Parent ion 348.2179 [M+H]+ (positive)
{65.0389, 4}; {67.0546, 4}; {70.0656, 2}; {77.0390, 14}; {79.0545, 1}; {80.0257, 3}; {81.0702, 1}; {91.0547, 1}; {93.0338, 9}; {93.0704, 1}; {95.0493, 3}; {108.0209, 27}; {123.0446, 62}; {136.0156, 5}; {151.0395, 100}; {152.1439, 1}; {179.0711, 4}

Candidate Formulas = C17H30FNO5 (-0.5 ppm), C13H29N7O2S (+0.8 ppm), C20H29NO4 (+2.8 ppm), C16H31FN3O2P (-9.1 ppm); 22 CHNOPSFCl formulas within 10 ppm
Formula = C20H29NO4
Smiles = CCOc1ccc(C(=O)N2CCCC2C2CCCCC2O)cc1OC
Instrument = Bruker timsTOF Pro 2
Collision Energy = 60 eV
Ccs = 190.0
